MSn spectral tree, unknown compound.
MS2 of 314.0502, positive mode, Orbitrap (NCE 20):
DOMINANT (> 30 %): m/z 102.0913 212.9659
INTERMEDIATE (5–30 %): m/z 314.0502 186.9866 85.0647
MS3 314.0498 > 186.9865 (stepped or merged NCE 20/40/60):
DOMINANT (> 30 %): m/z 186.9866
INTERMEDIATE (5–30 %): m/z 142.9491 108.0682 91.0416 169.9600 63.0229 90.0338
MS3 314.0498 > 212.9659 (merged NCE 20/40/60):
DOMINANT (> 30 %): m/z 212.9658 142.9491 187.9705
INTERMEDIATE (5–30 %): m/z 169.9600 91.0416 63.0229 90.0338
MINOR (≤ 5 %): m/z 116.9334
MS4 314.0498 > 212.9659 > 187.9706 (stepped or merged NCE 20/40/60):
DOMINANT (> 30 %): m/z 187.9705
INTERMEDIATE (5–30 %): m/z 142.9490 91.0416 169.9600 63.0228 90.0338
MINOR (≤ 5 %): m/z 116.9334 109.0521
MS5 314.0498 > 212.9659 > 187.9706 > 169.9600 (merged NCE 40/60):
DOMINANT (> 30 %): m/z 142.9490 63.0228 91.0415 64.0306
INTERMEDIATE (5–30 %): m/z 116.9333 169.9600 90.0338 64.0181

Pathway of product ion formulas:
C12H17BrN3O2+ -(C6H9NO2)-> C6H8BrN2+
C12H17BrN3O2+ -(C5H11NO)-> C7H6BrN2O+
ADDUCT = [M+H]+
FORMULA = C12H16BrN3O2
SMILES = Cc1nc(NC(=O)NCC2CCCO2)ccc1Br
